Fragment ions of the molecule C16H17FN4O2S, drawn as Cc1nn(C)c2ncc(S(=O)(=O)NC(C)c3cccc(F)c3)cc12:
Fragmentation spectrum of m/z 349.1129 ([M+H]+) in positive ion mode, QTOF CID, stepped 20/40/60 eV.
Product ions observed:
Mass, intensity, ion
349.1135, 77, C16H18FN4O2S+
229.0568, 7, 
227.0603, 100, 
212.0489, 7, C8H10N3O2S+
164.0822, 5, 
147.0797, 76, 
146.0718, 30, C8H8N3+
138.0719, 18, C8H9FN+
119.0609, 6, 
Ion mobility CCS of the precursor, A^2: 172.4
